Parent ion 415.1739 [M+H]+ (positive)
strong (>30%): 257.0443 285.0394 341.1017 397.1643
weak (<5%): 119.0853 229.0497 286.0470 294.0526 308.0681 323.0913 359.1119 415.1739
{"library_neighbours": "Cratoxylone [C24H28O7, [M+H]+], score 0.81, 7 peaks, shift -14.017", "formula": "C23H26O7", "fragments": "397.1643 C23H25O6+; 341.1017 C19H17O6+; 286.0470 C15H10O6+; 285.0394 C15H9O6+; 257.0443 C14H9O5+", "neutral_losses": "H2O (water) to 397.1643", "class": "Organoheterocyclic compounds / Benzopyrans", "np_class": "Shikimates and Phenylpropanoids / Xanthones / Plant xanthones", "groups": "phenol; alcohol; benzene ring; prenyl", "smiles": "CC(C)=CCc1c(O)cc2oc3cc(O)c(O)c(CCC(C)(C)O)c3c(=O)c2c1O", "name": "Garcinone C", "main_genus": "Garcinia", "instrument": "Orbitrap ID-X", "collision_energy": "stepped or merged NCE 15/20/60"}
